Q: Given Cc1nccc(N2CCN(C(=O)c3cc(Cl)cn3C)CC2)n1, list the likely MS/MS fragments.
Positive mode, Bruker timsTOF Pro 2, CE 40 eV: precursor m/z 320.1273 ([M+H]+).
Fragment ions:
large [over 30%] | 142.006 [C6H5ClNO+] 211.064 [C10H12ClN2O+]
medium [5 to 30%] | 114.011 [C5H5ClN+] 136.087 [C7H10N3+] 179.130 [C9H15N4+] 320.128 [C15H19ClN5O+]
small [up to 5%] | 70.065 [C4H8N+] 87.000 95.060 [C5H7N2+] 109.076 [C6H9N2+] 110.071 [C5H8N3+] 133.077 [C8H9N2+] 147.092 [C9H11N2+] 162.103 [C9H12N3+] 163.099 168.021 [C8H7ClNO+] 205.109 [C10H13N4O+]
